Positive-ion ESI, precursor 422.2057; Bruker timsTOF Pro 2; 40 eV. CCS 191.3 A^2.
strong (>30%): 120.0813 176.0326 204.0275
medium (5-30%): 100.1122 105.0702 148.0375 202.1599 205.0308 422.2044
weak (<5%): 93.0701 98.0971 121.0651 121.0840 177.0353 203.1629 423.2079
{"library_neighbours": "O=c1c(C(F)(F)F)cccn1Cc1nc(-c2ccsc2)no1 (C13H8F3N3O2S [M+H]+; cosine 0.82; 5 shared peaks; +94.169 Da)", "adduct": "[M+H]+", "formula": "C22H26F3N3O2", "groups": "amide, tertiary amine, benzene ring, pyridine, piperidine, trifluoromethyl", "smiles": "CC1CCCN(Cc2ccccc2CNC(=O)Cn2cc(C(F)(F)F)ccc2=O)C1"}
